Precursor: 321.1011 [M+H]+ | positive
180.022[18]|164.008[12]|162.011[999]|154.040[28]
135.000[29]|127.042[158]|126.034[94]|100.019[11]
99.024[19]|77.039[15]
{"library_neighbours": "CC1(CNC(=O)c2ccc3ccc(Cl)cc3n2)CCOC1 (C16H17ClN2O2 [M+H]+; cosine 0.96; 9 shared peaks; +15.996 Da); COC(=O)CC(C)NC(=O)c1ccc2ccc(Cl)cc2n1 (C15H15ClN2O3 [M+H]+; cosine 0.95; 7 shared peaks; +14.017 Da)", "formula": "C16H17ClN2O3", "precursor_ion": "C16H18ClN2O3+", "smiles": "O=C(NCC1(O)CCOCC1)c1ccc2ccc(Cl)cc2n1", "instrument": "Bruker timsTOF Pro 2", "collision_energy": "60 eV"}
